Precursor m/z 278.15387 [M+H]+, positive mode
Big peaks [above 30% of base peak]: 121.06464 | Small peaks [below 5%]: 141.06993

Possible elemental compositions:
C19H19NO (-0.3 ppm), C9H17F2N7O (+1.2 ppm), C11H21ClFN5 (-1.3 ppm); 8 CHNOPSFCl formulas within 5 ppm
Give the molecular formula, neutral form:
C19H19NO
Major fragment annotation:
121.06464 C8H9O+
Compound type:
Naphthalenes
Propose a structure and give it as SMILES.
COc1ccc(CNCc2cccc3ccccc23)cc1
Can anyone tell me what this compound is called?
N-(4-Methoxybenzyl)-1-(naphthalen-1-yl)methanamine
Instrument:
Orbitrap ID-X
Energy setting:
NCE 20
